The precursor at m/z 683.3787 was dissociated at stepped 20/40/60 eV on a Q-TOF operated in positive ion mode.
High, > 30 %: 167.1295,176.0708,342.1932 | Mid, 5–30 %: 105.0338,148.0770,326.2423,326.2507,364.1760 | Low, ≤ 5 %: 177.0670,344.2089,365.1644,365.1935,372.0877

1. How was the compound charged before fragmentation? [2M+H]+
2. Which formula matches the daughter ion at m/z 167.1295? C8H15N4+
3. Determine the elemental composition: C18H23N5O2
4. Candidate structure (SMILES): CN(CC(=O)N1CCC(c2nncn2C)CC1)C(=O)c1ccccc1
